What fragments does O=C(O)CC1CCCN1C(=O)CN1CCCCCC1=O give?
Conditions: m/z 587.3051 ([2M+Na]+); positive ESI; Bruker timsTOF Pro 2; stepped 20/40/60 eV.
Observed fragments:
m/z 154.087|3 [C8H12NO2+];176.069|12 [C8H11NNaO2+];194.079|14 [C8H13NNaO3+];305.148|100 [C14H22N2NaO4+].
CCS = 232.1
